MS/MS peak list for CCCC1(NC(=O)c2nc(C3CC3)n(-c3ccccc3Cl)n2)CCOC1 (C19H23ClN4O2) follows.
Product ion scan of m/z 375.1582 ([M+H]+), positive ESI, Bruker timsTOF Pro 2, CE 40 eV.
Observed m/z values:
246.043,100.0(C12H9ClN3O+) 263.070,8.0(C12H12ClN4O+) 264.057,6.2 151.006,5.9 245.060,2.6 179.002,2.4 113.097,2.0(C7H13O+)
Collision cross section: 192.6
